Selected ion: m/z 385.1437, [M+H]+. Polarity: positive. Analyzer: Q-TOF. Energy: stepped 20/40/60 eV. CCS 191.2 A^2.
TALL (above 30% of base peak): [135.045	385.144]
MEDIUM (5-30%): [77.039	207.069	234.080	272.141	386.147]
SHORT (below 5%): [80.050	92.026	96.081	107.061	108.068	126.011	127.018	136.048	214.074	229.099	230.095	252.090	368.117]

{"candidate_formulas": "C20H21ClN4O2 (+2.9 ppm), C16H23F3O7 (-8.2 ppm), C13H20N8O4S (+9.4 ppm); 126 CHNOPSFCl formulas within 10 ppm", "formula": "C20H21ClN4O2", "precursor_ion": "C20H22ClN4O2+", "fragments": "272.141 C15H18N3O2+; 207.069 C11H12ClN2+; 126.011 C6H5ClN+; 108.068 C6H8N2+; 77.039 C6H5+", "groups": "methoxy, tertiary amine, benzene ring, pyridine, piperidine, aryl chloride", "smiles": "c1cccc(-c2nc(C3CCN(Cc4ncccc4Cl)CC3)no2)c1OC", "name": "3-chloro-2-({4-[5-(2-methoxyphenyl)-1,2,4-oxadiazol-3-yl]piperidin-1-yl}methyl)pyridine"}
